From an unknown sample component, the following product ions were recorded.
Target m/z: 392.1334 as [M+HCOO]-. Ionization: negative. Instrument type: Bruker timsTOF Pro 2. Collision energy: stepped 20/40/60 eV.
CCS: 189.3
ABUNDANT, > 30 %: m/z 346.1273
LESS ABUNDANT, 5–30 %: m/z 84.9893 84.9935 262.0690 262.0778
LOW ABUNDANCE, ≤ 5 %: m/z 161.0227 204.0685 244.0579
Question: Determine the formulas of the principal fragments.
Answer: 346.1273 C16H19F3NO4-, 161.0227 C7H4F3O-, 84.9893 CF3O-
Question: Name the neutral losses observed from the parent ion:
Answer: CH2O2 (formic acid from the adduct) to 346.1273
Question: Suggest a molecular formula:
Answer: C16H20F3NO4
Question: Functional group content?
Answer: amide, benzene ring, trifluoromethyl
Question: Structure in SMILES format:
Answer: CC(NC(=O)COCC1CCOC1)c1ccc(OC(F)(F)F)cc1
Question: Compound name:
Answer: 2-[(oxolan-3-yl)methoxy]-N-{1-[4-(trifluoromethoxy)phenyl]ethyl}acetamide
